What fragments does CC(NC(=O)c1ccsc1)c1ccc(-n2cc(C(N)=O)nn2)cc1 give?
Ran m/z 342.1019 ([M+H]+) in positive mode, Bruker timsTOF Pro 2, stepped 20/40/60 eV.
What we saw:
mzs = np.array([110.991, 115.055, 117.067, 120.082, 142.066, 144.081, 170.061, 187.087])
intensities = np.array([29, 49, 20, 18, 29, 75, 96, 100])
